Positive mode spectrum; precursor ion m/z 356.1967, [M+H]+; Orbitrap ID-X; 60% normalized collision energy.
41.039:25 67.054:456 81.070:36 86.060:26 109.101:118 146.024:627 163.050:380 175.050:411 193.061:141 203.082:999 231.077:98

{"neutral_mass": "355.1896", "candidate_formulas": "C18H27F2N3S (+0.1 ppm), C20H25N3O3 (-0.5 ppm), C11H27FN7O3P (-0.8 ppm), C12H27ClFN7O2 (-1.3 ppm), C13H25N9OS (-2.4 ppm); 19 CHNOPSFCl formulas within 5 ppm", "formula": "C20H25N3O3", "precursor_ion": "C20H26N3O3+", "fragments": "203.082 C11H11N2O2+, 146.024 C8H4NO2+, 67.054 C5H7+", "smiles": "O=C(CCCn1c(=O)[nH]c2ccccc2c1=O)NCCC1=CCCCC1"}
